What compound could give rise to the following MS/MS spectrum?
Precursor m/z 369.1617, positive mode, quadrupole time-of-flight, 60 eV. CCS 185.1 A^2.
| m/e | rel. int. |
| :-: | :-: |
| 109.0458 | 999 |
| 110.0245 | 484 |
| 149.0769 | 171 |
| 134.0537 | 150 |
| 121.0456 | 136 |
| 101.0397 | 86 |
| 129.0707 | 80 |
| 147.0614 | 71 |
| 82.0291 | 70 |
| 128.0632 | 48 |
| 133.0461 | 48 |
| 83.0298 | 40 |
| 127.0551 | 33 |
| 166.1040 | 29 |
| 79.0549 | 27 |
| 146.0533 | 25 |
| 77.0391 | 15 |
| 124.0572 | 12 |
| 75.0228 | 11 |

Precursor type [M+H]+; M(neutral) = 369.1617 - 1.0073 = 368.1544 Da.
10 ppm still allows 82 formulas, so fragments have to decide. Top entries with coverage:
C18H22F2N2O4 -0.9 ppm, 100%
C21H21FN2O3 +2.2 ppm, 100%
C16H22ClFN6O +4.5 ppm, 100%
Coverage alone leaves C21H21FN2O3 and C18H22F2N2O4 tied. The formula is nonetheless C21H21FN2O3 (+2.2 ppm, RDBE 12).
Fragment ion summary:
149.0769 C10H10F+, loss of C11H12N2O3
147.0614 C10H8F+, loss of C11H14N2O3
134.0537 C9H7F+, loss of C12H15N2O3
121.0456 C8H6F+, loss of C13H16N2O3
109.0458 C7H6F+, loss of C14H16N2O3; fluorobenzyl
Fragment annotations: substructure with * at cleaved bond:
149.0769 *CC1(c2ccccc2F)CC1
147.0614 *CC1(c2ccccc2F)CC1
134.0537 *C1(c2ccccc2F)CC1
Structure: O=C(CN1C(=O)C2C3C=CC(C3)C2C1=O)NCC1(c2ccccc2F)CC1 (C21H21FN2O3).
